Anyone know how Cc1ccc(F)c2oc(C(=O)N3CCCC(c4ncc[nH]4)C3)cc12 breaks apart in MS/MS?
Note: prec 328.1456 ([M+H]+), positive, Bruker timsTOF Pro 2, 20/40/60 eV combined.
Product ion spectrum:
Peak	mz	rel_int	label
1	328.1467	100	C18H19FN3O2+
2	178.0981	25
3	177.0351	41	C10H6FO2+
4	149.0715	2
5	135.0920	26	C8H11N2+
6	133.0764	3	C8H9N2+
7	122.0840	3	C7H10N2+
8	121.0761	3	C7H9N2+
9	121.0452	27	C8H6F+
10	120.0686	8	C7H8N2+
11	119.0608	7	C7H7N2+
12	107.0612	3
13	101.0391	6	C8H5+
14	95.0610	3
15	81.0453	5
Collision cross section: 180.4
